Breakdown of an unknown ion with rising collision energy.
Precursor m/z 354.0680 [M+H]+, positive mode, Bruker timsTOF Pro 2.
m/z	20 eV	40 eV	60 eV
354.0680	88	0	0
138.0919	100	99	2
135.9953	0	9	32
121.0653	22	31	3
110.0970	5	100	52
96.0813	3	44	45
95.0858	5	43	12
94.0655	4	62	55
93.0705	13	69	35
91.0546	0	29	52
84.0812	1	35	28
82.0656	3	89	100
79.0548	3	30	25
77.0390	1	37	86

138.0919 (C8H12NO+) dominates at low energy and 82.0656 (C5H8N+) at high energy.
Fragments: 138.0919 C8H12NO+, 135.9953 C7H3ClN+, 121.0653 C8H9O+, 110.0970 C7H12N+, 96.0813 C6H10N+, 95.0858 C7H11+, 94.0655 C6H8N+, 93.0705 C7H9+
Formula: C15H16ClN3O3S
Name: 3-chloro-2-cyano-N-{6-oxo-5-azaspiro[3.5]nonan-9-yl}benzene-1-sulfonamide
Smiles: N#Cc1c(Cl)cccc1S(=O)(=O)NC1CCC(=O)NC12CCC2
